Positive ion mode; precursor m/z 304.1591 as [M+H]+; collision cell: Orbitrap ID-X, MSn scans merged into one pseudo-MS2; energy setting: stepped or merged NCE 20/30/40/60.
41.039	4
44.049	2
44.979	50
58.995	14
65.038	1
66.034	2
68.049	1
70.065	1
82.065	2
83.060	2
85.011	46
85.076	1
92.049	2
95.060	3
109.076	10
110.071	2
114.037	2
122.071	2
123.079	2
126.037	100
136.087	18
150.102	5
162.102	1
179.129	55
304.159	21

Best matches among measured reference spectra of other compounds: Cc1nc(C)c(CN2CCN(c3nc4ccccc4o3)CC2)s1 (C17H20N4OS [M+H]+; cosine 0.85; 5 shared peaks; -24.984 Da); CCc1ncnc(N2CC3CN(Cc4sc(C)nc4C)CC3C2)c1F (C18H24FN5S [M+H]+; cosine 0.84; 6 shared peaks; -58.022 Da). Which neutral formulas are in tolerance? C15H21N5S (+0.2 ppm), C14H23ClFN3O (+1.5 ppm), C13H23FN3O2P (+2.1 ppm), C11H24ClF2N3O2 (-2.3 ppm), C12H19F2N5O2 (+3.8 ppm); 10 CHNOPSFCl formulas within 5 ppm. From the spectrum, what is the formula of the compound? C15H21N5S. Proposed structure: Cc1nc(C)c(CN2CCN(c3ncncc3C)CC2)s1.
